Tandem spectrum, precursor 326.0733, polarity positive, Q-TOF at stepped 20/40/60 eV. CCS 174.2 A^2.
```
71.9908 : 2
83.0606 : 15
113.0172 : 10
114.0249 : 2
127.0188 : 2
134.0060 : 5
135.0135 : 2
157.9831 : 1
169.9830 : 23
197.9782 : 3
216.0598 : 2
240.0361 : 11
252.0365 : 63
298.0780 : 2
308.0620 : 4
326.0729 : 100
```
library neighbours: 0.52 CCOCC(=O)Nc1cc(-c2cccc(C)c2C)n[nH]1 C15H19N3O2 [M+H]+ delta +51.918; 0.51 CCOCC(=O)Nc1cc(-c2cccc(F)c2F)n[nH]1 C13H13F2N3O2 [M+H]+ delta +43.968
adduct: [M+H]+
neutral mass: 325.0652
formula: C14H16ClN3O2S
precursor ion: C14H17ClN3O2S+
fragments: 252.0365 C11H11ClN3S+; 169.9830 C7H5ClNS+; 83.0606 C4H7N2+
smiles: CCOCC(=O)Nc1cc(Cl)ccc1Sc1nccn1C
